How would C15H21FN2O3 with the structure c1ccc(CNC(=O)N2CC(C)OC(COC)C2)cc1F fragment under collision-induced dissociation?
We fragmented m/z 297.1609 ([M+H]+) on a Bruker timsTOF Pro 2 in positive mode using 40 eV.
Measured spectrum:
>30%: [70.066 [C4H8N+], 109.045 [C7H6F+], 114.092 [C6H12NO+], 146.118 [C7H16NO2+]]
5-30%: [72.081 [C4H10N+], 81.058 [C5H7N+], 84.081 [C5H10N+], 86.098 [C5H12N+], 88.076 [C4H10NO+], 91.053 [C7H7+], 96.081 [C6H10N+], 112.076 [C6H10NO+], 128.072 [C6H10NO2+]]
<5%: [84.046 [C4H6NO+], 94.067, 161.021]
